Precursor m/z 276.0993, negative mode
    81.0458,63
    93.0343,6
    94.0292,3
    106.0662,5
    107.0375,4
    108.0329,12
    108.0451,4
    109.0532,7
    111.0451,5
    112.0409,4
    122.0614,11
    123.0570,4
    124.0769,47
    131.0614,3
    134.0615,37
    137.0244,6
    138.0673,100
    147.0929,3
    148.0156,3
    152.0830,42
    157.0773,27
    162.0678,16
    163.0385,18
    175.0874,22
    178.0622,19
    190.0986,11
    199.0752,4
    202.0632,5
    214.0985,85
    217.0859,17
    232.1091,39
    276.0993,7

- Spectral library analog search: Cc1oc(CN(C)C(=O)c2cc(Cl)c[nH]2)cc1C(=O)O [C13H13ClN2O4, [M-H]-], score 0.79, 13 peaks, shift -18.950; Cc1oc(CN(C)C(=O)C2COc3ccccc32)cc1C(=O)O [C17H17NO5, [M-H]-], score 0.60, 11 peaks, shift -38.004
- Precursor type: [M-H]-
- Possible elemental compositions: C13H15N3O4 (+1.2 ppm), C10H19ClF3NO2 (+3.4 ppm), C8H15F4N3O3 (+5.9 ppm), C7H17F2N3O6 (-7.1 ppm); 21 CHNOPSFCl formulas within 10 ppm
- Best-fit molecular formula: C13H15N3O4
- What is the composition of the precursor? C13H14N3O4-
- Fragment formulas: 214.0985 C12H12N3O-, 152.0830 C7H10N3O-, 138.0673 C6H8N3O-, 124.0769 C7H10NO-, 81.0458 C4H5N2-
- Please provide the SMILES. Cc1cc(C(=O)N(C)Cc2cc(C(=O)O)c(C)o2)n[nH]1
- Instrument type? Bruker timsTOF Pro 2
- Which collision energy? 20/40/60 eV combined
- CCS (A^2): 174.0
